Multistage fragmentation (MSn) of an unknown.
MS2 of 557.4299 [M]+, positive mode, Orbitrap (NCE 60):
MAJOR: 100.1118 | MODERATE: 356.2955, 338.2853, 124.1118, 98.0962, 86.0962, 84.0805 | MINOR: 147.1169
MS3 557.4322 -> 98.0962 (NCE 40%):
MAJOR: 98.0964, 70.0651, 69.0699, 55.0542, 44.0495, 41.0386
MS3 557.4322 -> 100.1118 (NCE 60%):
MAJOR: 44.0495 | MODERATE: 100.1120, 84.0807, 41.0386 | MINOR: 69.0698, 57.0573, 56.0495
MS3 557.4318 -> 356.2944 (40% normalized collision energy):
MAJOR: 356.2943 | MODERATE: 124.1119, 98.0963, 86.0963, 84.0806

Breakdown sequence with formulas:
C34H57N2O4+ -(C28H45NO4)-> C6H12N+
C34H57N2O4+ -(C28H43NO4)-> C6H14N+
C34H57N2O4+ -(C10H19NO3)-> C24H38NO+
Which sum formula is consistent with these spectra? C34H57N2O4+
Structure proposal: C1C(OC(C)=O)C(N2CCCCC2)CC2(C)C1CCC1C2CCC2(C)C1CC([N+]1(C)CCCCC1)C2OC(C)=O
Common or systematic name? Vecuronium
